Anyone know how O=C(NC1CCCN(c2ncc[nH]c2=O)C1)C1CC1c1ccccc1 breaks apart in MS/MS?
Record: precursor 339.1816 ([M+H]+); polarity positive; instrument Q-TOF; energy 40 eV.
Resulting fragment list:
Peak m/z	RelativeIntensity
178.0981	100
127.0545	68
145.0652	46
117.0701	44
124.0508	34
150.0665	33
228.1379	10
Collision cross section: 186.3
